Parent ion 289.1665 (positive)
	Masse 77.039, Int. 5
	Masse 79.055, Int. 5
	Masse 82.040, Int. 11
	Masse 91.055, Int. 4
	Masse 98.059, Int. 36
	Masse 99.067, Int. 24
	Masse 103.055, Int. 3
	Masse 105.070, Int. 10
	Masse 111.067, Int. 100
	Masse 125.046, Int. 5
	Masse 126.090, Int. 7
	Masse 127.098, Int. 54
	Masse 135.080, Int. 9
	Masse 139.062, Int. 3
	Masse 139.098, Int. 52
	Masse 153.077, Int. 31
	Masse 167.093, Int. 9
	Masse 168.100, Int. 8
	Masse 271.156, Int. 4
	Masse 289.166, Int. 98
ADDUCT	[M+H]+
FORMULA	C15H20N4O2
FRAGMENTS	167.093 C7H11N4O+; 153.077 C6H9N4O+; 139.098 C6H11N4+; 127.098 C5H11N4+; 111.067 C4H7N4+; 105.070 C8H9+; 99.067 C3H7N4+; 82.040 C3H4N3+
DIAGNOSTIC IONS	77.039 = phenyl
GROUPS	amide, benzene ring
NAME	2-(3,4-dimethylphenoxy)-N-(1-ethyl-3-methyl-1H-1,2,4-triazol-5-yl)acetamide
SMILES	Cc1cc(OCC(=O)Nc2nc(C)nn2CC)ccc1C
INSTRUMENT	Bruker timsTOF Pro 2
COLLISION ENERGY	stepped 20/40/60 eV
CCS	171.8
